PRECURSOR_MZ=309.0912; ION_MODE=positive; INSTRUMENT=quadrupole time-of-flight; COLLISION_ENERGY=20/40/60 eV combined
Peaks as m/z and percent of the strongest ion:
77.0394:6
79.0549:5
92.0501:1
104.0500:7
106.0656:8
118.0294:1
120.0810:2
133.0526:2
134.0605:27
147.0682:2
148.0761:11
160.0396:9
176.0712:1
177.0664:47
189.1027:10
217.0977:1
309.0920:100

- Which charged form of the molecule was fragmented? [M+H]+
- Identify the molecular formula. C14H16N2O4S
- Substructures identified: amide, pyridine, furan
- Proposed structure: O=C(NC1(C)CCS(=O)(=O)C1)c1cc2nc(C)ccc2o1
